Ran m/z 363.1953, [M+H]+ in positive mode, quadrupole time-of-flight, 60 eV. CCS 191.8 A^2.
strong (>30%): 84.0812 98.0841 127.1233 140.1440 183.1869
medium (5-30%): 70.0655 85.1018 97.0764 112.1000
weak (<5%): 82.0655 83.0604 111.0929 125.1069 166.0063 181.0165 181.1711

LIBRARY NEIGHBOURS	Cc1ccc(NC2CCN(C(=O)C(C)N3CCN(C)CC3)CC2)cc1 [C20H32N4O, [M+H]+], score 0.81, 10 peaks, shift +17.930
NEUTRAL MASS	362.1873
FORMULA	C19H27ClN4O
FRAGMENTS	140.1440 C9H18N+; 127.1233 C7H15N2+; 84.0812 C5H10N+
SMILES	C1CN(Cc2nc3ccc(Cl)cc3c(=O)[nH]2)CCN1CCC(C)(C)C
